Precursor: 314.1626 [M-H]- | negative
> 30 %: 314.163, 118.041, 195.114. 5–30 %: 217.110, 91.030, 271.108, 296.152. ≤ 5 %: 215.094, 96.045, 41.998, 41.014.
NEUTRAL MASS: 315.1695
CANDIDATE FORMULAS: C16H21N5O2 (+1.1 ppm), C12H26FNO7 (+1.7 ppm), C10H27Cl2N7 (-2.0 ppm), C16H29NOS2 (+2.6 ppm), C15H26ClN3O2 (-4.7 ppm); 11 CHNOPSFCl formulas within 5 ppm
FORMULA: C16H21N5O2
PRECURSOR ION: C16H20N5O2-
SMILES: CC(C)C(NC(=O)C1CCCC(=O)N1)c1nnc2ccccn12
INSTRUMENT: Orbitrap ID-X
COLLISION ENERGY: merged NCE 20/30/60
